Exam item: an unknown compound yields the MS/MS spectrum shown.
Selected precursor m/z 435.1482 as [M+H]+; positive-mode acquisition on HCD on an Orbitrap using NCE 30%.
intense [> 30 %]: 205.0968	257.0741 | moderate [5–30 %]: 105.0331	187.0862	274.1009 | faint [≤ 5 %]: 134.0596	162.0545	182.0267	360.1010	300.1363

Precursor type [M+H]+; M(neutral) = 435.1482 - 1.0073 = 434.1409 Da.
Accurate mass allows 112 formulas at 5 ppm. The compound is C23H22N4O3S (-0.8 ppm, 15 rings plus double bonds).
Main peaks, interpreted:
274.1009 C14H16N3OS+, loss of C9H7NO2
257.0741 C14H13N2OS+, loss of C9H10N2O2
205.0968 C11H13N2O2+, loss of C12H10N2OS
162.0545 C9H8NO2+, loss of C14H15N3OS
134.0596 C8H8NO+, loss of C15H15N3O2S
105.0331 C7H5O+, loss of C16H18N4O2S; benzoyl
Substructure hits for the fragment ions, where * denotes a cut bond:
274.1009 *NCCSc1ccc(C(=O)Nc2ccccc2)cn1
257.0741 *CCSc1ccc(C(=O)Nc2ccccc2)cn1
205.0968 *CCNC(=O)CNC(=O)c1ccccc1
162.0545 *C(=O)CNC(=O)c1ccccc1
Identified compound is N-PHENYL-6-({2-[2-(PHENYLFORMAMIDO)ACETAMIDO]ETHYL}SULFANYL)PYRIDINE-3-CARBOXAMIDE; C23H22N4O3S; O=C(CNC(=O)c1ccccc1)NCCSc1ccc(C(=O)Nc2ccccc2)cn1
